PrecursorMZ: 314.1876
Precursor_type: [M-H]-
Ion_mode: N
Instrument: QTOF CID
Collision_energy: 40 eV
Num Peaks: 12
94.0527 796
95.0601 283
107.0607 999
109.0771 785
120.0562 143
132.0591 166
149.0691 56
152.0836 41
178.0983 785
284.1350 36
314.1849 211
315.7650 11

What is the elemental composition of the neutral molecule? C18H25N3O2. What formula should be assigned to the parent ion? C18H24N3O2-. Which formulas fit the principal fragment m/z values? 178.0983 C9H12N3O-, 152.0836 C7H10N3O-, 149.0691 C8H9N2O-, 120.0562 C6H6N3-, 109.0771 C6H9N2-, 107.0607 C6H7N2-, 95.0601 C5H7N2-, 94.0527 C5H6N2-. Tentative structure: COc1ccc(C(C)C(C)NC(=O)Cc2c(C)n[nH]c2C)cc1.
